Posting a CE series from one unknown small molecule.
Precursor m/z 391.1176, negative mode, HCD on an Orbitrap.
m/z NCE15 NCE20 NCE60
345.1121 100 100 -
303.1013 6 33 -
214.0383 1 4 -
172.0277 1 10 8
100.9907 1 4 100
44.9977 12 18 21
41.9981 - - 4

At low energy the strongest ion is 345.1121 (C17H18ClN4O2-), but at high energy 100.9907 (C3H2ClN2-) outgrows it.
{"adduct": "[M+HCOO]-", "fragments": "345.1121 C17H18ClN4O2-; 303.1013 C15H16ClN4O-; 100.9907 C3H2ClN2-", "formula": "C17H19ClN4O2", "smiles": "CC(=O)N1CCC(NC(=O)CCn2cc(Cl)cn2)c2ccccc21"}
